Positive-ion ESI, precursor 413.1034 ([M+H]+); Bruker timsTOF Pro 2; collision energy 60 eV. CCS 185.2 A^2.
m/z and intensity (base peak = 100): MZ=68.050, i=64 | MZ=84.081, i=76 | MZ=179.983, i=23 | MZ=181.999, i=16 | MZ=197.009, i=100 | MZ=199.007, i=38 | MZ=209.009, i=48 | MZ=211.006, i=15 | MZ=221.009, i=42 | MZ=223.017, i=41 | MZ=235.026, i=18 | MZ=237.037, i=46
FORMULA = C15H20ClF3N4O2S
SMILES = FC(F)(F)c1cnc(N2CCN(S(=O)(=O)N3CCCCC3)CC2)c(Cl)c1
